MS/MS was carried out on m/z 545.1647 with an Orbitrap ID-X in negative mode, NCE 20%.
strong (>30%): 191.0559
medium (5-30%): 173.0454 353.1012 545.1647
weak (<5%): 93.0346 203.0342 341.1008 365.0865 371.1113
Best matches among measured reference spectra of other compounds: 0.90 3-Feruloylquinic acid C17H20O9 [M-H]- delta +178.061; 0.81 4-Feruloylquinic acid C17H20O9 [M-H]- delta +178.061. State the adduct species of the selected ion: [M-H]-. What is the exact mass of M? 546.1737. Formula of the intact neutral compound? C27H30O12. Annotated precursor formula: C27H29O12-. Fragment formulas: 353.1012 C20H17O6-; 191.0559 C7H11O6-; 173.0454 C7H9O5-. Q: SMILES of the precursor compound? COc1cc(C2Oc3c(OC)cc(C=CC(=O)OC4CC(O)(C(=O)O)CC(O)C4O)cc3C2CO)ccc1O.
